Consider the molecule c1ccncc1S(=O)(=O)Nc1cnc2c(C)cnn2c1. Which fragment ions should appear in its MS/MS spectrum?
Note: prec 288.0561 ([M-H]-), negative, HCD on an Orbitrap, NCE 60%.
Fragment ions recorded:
|mass/charge|intensity|
|---:|---:|
|94.0293|13|
|119.0483|7|
|120.0560|16|
|141.9961|100|
|147.0666|7|
|195.0670|13|
|197.0825|9|
|261.0445|7|
